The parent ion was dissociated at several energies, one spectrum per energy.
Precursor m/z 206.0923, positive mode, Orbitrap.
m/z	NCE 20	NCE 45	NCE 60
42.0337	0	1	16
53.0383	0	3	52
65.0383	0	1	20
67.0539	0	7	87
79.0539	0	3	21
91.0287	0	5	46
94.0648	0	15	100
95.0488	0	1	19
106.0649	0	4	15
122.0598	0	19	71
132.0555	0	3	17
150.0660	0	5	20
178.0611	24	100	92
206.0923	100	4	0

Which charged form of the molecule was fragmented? [M+H]+. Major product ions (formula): 178.0611 C8H8N3O2+; 150.0660 C7H8N3O+; 132.0555 C7H6N3+. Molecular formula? C10H11N3O2. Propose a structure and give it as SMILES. CCn1ncc2c(C(=O)O)cc(C)nc21.
